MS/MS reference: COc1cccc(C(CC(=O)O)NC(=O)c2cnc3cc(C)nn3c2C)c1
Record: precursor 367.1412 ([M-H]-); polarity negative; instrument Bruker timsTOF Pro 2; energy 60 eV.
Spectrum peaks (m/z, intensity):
91.032 2
103.040 5
105.045 2
106.041 4
116.050 15 C8H6N-
117.046 3 C7H5N2-
120.056 2
131.048 15
146.072 100 C8H8N3-
Ion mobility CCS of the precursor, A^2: 205.6
